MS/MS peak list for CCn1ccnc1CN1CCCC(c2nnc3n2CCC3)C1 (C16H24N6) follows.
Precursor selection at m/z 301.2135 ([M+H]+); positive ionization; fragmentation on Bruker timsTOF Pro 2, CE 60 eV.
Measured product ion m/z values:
81.045 (27), 96.081 (19), 108.056 (9), 109.077 (27), 111.092 (4), 134.072 (6), 136.088 (100), 148.088 (3), 162.103 (31), 176.118 (7), 177.117 (2), 205.146 (4)
